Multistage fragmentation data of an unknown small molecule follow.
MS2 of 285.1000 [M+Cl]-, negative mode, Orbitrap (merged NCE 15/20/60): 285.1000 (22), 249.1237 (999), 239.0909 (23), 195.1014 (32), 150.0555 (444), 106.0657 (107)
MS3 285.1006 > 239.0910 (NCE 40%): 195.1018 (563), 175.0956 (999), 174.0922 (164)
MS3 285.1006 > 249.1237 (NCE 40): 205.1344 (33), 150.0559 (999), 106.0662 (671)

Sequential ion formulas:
C13H18ClN2O3- -(ClH)-> C13H17N2O3-
{"formula": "C13H18N2O3", "smiles": "Cc1ccc(C(=O)O)cc1NC(=O)NC(C)(C)C"}
